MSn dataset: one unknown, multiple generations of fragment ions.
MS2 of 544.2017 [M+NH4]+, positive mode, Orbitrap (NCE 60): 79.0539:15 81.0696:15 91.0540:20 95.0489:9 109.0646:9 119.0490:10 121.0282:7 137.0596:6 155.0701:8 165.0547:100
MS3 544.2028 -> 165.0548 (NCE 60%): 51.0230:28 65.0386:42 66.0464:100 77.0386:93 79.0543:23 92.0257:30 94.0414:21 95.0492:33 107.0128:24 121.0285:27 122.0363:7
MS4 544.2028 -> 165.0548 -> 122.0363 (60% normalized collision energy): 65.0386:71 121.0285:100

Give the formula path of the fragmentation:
C24H34NO13+ -(C15H25NO10)-> C9H9O3+ -(C2H3O)-> C7H6O2+
Formula	C24H30O13
Np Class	Terpenoids / Monoterpenoids / Iridoids monoterpenoids
Smiles	COc1ccc(C(=O)OC2C3C=COC(OC4OC(CO)C(O)C(O)C4O)C3C3(CO)OC23)cc1OC
Name	6-O-Veratroylcatalpol
Reported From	Veronica persica, Veronica kellereri, among others
